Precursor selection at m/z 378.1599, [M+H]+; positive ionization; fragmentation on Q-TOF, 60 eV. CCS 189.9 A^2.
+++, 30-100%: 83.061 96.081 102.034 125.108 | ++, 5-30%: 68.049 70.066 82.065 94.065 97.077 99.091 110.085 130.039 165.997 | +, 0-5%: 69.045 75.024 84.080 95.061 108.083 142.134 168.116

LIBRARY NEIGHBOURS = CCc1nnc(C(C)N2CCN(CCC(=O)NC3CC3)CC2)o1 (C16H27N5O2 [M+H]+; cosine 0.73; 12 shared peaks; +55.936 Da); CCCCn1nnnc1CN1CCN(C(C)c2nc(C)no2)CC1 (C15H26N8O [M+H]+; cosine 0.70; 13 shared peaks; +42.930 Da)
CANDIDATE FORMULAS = C12H26F2N3O6P (-0.3 ppm), C17H23N5O3S (+1.2 ppm), C20H19F4N3 (+3.0 ppm), C14H30ClF2N3S2 (-3.1 ppm); 93 CHNOPSFCl formulas within 10 ppm
FORMULA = C17H23N5O3S
FRAGMENTS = 125.108 C7H13N2+, 110.085 C6H10N2+, 102.034 C7H4N+, 96.081 C6H10N+, 94.065 C6H8N+, 83.061 C4H7N2+, 82.065 C5H8N+, 70.066 C4H8N+
GROUPS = amide; tertiary amine; nitrile; sulfonamide; benzene ring; piperazine
SMILES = CC(NS(=O)(=O)c1cccc(C#N)c1)C(=O)NCC1CN2CCN1CC2
NAME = 2-(3-cyanobenzenesulfonamido)-N-({1,4-diazabicyclo[2.2.2]octan-2-yl}methyl)propanamide
